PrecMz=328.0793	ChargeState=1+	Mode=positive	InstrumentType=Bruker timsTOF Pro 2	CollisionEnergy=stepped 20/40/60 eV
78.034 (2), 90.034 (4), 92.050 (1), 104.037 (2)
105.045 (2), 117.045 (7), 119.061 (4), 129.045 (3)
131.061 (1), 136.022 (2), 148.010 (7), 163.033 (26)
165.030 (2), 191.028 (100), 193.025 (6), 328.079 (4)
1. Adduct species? [M+H]+
2. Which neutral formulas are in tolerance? C10H18FN3O4S2 (-0.8 ppm), C13H17N3O3S2 (+2.7 ppm), C10H15F2N3O5S (+6.0 ppm), C7H13F4N3O7 (+9.4 ppm); 73 CHNOPSFCl formulas within 10 ppm
3. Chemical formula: C13H17N3O3S2
4. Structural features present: amide; sulfone; thioether; pyridine; imidazole
5. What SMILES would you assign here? N(CCS(=O)(=O)CC)C(=O)c1nc(SC)n2ccccc12
